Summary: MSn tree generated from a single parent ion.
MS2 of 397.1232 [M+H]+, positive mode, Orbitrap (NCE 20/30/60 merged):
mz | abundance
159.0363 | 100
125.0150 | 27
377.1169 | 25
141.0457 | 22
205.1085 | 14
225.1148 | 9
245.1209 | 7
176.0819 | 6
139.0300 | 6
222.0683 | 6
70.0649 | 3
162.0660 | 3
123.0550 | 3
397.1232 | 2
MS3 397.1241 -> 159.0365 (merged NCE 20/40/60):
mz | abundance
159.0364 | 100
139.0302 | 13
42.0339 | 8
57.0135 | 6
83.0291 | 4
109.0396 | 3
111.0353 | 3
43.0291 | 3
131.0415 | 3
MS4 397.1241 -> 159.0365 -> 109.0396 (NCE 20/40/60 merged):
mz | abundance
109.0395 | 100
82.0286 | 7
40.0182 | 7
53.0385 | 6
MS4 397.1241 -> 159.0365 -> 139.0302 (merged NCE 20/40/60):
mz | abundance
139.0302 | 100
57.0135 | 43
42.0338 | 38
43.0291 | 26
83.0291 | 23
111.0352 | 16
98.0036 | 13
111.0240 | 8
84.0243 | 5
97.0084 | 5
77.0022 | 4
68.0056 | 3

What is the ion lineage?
C18H20ClF2N4O2+ -(C12H15ClN2O)-> C6H5F2N2O+ -(CF2)-> C5H5N2O+
C18H20ClF2N4O2+ -(C12H15ClN2O)-> C6H5F2N2O+ -(FH)-> C6H4FN2O+
{"formula": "C18H19ClF2N4O2", "smiles": "Clc1ccc(CC(=O)N2CCN(C(=O)c3cn(C)nc3C(F)F)CC2)cc1"}
